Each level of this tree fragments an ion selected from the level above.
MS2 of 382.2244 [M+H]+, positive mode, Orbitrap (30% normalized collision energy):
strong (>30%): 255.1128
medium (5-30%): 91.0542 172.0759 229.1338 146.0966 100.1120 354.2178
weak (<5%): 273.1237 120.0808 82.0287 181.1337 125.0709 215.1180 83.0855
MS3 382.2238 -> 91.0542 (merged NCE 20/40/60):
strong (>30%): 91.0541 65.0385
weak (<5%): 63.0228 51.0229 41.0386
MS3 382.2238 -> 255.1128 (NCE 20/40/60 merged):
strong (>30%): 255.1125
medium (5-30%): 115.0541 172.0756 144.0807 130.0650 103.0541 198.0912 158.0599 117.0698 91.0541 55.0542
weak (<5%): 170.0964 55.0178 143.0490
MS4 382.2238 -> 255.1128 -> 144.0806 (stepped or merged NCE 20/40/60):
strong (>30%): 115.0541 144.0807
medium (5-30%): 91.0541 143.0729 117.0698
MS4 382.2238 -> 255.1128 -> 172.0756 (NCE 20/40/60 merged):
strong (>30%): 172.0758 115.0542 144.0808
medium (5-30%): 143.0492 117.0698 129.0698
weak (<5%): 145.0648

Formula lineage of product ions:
C21H28N5O2+ -(C14H21N5O2)-> C7H7+
Question: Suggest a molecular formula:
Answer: C21H27N5O2
Question: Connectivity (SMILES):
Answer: O=C(NC1CCCCC1)c1cn(CC2CC(=O)N(Cc3ccccc3)C2)nn1
